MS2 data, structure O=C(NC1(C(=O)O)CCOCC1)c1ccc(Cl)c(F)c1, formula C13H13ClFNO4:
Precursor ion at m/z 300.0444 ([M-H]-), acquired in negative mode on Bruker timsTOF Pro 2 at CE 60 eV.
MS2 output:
mz	intensity (%)
75.0232	4
93.0131	3
108.9843	100
128.9907	25
155.0374	4
170.0616	5
